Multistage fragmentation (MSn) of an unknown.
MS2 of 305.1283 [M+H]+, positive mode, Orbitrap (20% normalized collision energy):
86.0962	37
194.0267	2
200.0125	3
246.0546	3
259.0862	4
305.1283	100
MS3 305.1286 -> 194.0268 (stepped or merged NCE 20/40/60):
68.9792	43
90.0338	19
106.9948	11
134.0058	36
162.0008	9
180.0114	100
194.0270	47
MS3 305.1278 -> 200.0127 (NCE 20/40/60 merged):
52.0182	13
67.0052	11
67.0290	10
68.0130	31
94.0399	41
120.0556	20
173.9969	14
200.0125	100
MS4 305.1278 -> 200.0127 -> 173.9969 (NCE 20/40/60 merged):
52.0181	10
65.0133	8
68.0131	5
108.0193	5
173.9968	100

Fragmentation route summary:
C11H21N4O4S+ -(C5H15NO)-> C6H6N3O3S+ -(C2H2)-> C4H4N3O3S+
Q: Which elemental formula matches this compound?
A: C11H20N4O4S
Q: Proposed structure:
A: CCOC(=O)c1cn[nH]c1S(=O)(=O)NCCN(C)CC
